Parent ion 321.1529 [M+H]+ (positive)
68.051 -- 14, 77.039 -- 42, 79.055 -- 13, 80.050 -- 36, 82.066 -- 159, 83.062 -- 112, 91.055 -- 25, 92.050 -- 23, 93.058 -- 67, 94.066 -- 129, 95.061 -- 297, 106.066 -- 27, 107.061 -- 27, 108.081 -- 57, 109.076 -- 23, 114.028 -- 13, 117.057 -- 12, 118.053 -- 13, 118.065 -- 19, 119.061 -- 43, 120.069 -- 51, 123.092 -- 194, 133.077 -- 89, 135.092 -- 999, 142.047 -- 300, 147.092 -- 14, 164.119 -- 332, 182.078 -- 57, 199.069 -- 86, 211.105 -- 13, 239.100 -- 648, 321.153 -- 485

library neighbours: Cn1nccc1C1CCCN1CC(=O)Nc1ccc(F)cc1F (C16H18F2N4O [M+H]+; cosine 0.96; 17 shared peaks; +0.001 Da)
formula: C16H18F2N4O
precursor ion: C16H19F2N4O+
fragments: 239.100 C12H13F2N2O+; 142.047 C7H6F2N+; 135.092 C8H11N2+
groups: amide, tertiary amine, benzene ring, pyrrolidine, pyrazole, aryl fluoride
smiles: Cn1nccc1C1CCCN1CC(=O)Nc1ccc(F)c(F)c1
instrument: Bruker timsTOF Pro 2
collision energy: stepped 20/40/60 eV
ccs: 173.1
